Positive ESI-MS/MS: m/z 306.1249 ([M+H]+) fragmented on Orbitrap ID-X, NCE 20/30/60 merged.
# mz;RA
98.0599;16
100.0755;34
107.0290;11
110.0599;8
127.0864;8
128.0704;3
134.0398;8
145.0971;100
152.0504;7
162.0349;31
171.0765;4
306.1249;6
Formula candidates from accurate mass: C15H16FN3O3 (+0.2 ppm), C12H21Cl2N5 (+0.7 ppm), C10H19F4N3OS (-2.9 ppm); 19 CHNOPSFCl formulas within 5 ppm
Which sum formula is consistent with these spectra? C15H16FN3O3
Formula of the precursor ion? C15H17FN3O3+
For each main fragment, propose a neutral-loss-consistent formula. 162.0349 C9H5FNO+; 145.0971 C6H13N2O2+; 100.0755 C5H10NO+
Please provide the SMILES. NC(=O)C1(O)CCN(C(=O)c2cc3c(F)cccc3[nH]2)CC1
